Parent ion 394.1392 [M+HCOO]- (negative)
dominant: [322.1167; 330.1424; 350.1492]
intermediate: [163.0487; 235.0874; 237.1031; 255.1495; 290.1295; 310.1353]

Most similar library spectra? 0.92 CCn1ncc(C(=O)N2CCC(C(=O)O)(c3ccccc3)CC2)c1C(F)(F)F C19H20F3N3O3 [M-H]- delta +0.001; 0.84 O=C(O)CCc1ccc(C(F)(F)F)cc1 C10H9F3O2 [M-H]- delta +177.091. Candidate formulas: C14H20N7O2P (-1.8 ppm), C20H19N3O3 (-4.7 ppm), C15H22F3N3OS (-7.4 ppm), C19H24ClNO3 (-10.0 ppm); 63 CHNOPSFCl formulas within 10 ppm. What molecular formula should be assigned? C20H19N3O3. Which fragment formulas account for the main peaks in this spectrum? 350.1492 C20H20N3O3-, 290.1295 C18H16N3O-. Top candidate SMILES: O=C(O)CCc1ccc(NC(=O)c2cnn(Cc3ccccc3)c2)cc1. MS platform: Bruker timsTOF Pro 2. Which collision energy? 20 eV. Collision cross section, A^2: 210.9.
